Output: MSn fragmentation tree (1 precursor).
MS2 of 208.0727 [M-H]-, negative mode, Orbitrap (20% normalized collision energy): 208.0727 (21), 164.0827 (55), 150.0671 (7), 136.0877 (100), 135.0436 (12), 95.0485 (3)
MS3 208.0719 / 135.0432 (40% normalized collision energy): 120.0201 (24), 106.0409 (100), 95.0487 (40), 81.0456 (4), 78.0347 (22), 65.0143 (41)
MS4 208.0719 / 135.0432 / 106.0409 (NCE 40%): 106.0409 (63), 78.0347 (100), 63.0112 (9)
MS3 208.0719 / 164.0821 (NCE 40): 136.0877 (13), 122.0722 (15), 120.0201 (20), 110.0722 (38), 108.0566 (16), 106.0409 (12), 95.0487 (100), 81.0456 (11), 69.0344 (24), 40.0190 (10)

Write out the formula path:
C9H10N3O3-, minus C3H5O2 gives C6H5N3O-, minus CHO gives C5H4N3-
C9H10N3O3-, minus CO2 gives C8H10N3O-
Question: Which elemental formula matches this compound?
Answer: C9H11N3O3
Question: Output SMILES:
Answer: Cc1cc2n(n1)CCC(=O)N2CC(=O)O
